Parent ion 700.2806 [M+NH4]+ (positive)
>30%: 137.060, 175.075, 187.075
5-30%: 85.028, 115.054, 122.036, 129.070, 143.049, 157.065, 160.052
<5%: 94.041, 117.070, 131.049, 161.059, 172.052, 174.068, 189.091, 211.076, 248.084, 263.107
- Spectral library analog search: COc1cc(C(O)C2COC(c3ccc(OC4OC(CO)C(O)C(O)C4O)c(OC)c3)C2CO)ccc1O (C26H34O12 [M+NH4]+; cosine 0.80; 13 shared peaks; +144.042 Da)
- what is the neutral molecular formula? C32H42O16
- Top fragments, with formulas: 187.075 C12H11O2+; 175.075 C11H11O2+; 137.060 C8H9O2+
- What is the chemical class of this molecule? Lignans, neolignans and related compounds > Lignan glycosides
- Propose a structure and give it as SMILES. COc1cc(C2OCC3C(c4ccc(OC5OC(CO)C(O)C(O)C5O)c(OC)c4)OCC23)ccc1OC1OC(CO)C(O)C(O)C1O
- Compound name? Pinoresinol diglucoside
- Which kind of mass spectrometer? Orbitrap ID-X
- Collision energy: NCE 60
